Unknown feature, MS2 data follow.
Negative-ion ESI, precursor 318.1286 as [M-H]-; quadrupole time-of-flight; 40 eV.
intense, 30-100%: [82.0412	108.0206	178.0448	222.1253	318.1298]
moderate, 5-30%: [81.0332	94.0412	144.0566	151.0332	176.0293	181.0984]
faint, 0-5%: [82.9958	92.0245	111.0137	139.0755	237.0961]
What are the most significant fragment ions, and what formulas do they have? 222.1253 C11H16N3O2-; 178.0448 C8H8N3S-; 108.0206 C4H2N3O-; 82.0412 C3H4N3-; 81.0332 C5H5O-. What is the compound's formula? C16H21N3O2S. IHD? 8. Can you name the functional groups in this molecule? amide; thiophene; pyrazole. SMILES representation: c1cc(Cn2nccc2NC(=O)C2CCOC(CC)C2)cs1.
